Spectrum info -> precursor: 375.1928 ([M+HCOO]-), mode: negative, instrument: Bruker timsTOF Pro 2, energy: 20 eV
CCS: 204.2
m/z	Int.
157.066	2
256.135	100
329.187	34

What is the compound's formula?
C19H26N2O3
Assigned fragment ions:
329.187 C19H25N2O3-; 256.135 C16H18NO2-
Parent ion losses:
CH2O2 (formic acid from the adduct) to 329.187
Structure, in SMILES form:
CNC(=O)CC1(O)CCCN(C(=O)CCC=Cc2ccccc2)C1
Compound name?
2-[3-hydroxy-1-(5-phenylpent-4-enoyl)piperidin-3-yl]-N-methylacetamide
